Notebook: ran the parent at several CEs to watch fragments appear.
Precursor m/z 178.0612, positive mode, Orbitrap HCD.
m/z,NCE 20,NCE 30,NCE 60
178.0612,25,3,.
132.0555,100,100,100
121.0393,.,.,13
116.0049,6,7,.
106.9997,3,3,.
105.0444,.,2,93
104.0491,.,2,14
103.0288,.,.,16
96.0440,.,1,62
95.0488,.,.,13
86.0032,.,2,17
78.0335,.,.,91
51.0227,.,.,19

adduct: [M+H]+
fragments: 132.0555 C7H6N3+, 103.0288 C6H3N2+
formula: C8H7N3O2
smiles: O=C(O)Cn1ncc2cccnc21
